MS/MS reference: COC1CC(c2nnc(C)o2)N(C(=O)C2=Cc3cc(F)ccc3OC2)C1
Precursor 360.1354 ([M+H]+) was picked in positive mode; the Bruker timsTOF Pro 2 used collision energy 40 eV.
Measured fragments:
101.0381  0.02
133.0454  0.23
149.0403  0.45
177.0351  1.00
CCS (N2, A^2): 185.2
